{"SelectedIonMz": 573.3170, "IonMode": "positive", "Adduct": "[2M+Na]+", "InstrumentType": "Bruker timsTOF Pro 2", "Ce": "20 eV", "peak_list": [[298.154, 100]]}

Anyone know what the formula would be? C15H21N3O2.
